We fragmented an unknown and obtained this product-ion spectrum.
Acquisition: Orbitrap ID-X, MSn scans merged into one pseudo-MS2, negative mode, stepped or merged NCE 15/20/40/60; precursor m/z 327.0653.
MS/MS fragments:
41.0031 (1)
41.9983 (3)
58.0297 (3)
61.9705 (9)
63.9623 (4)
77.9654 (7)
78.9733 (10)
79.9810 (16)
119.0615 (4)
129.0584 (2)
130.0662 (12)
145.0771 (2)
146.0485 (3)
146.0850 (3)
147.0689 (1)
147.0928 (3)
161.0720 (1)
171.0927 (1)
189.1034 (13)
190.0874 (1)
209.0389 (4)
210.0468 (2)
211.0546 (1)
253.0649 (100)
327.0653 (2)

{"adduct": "[M-H]-", "formula": "C13H16N2O6S", "smiles": "O=C(C)N1CCCc2cc(S(=O)(=O)NOCC(=O)O)ccc21"}
